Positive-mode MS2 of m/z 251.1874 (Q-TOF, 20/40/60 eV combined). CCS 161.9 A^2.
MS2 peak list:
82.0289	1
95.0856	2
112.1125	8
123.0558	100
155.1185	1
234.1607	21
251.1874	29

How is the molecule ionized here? [M+H]+
Which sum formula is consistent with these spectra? C13H22N4O
Identify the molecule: 1-[1-(1,5-dimethyl-1H-pyrazole-4-carbonyl)-3-methylpiperidin-2-yl]methanamine
Top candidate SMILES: Cc1c(C(=O)N2CCCC(C)C2CN)cnn1C
